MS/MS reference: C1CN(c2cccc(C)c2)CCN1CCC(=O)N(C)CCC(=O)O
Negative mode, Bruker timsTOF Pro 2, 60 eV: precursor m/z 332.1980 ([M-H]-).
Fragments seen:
84.0465(40);102.0550(100);106.0640(13);120.0785(19);120.0829(38)
CCS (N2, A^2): 211.8
